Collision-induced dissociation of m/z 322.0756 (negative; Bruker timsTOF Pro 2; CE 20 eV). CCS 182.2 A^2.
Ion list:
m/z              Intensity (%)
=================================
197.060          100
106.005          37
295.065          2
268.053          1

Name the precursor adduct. [M-H]-
Neutral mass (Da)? 323.0825
Formulas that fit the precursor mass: C18H14ClN3O (+1.0 ppm), C10H15ClF5N3O (+1.5 ppm), C16H10FN5O2 (+3.2 ppm), C9H19F2NO7S (-6.7 ppm), C15H14FNO6 (+7.3 ppm); 64 CHNOPSFCl formulas within 10 ppm
Best-fit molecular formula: C18H14ClN3O
Connectivity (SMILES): n1c(Cc2ccccc2)oc(NCc2ccccc2Cl)c1C#N
